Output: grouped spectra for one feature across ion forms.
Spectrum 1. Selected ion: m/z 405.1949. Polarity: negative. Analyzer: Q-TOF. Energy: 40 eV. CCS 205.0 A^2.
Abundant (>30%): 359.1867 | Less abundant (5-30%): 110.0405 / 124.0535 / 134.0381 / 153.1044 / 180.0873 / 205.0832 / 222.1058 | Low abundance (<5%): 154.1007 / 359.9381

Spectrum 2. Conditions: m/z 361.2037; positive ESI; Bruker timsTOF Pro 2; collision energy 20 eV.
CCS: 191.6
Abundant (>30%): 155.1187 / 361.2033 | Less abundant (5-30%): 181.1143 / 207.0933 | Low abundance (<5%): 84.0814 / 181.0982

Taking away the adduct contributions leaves 360.1967 from 405.1949 as [M+HCOO]-, 360.1964 from 361.2037 as [M+H]+.
formula: C19H25FN4O2
fragments: from the [M+HCOO]- precursor, 359.1867 C19H24FN4O2-; 222.1058 C11H13FN3O-; 110.0405 C6H5FN-
smiles: O=C(NC1CCN(c2ccc(F)cc2)C1)NC1CCN(C2CCC2)C1=O
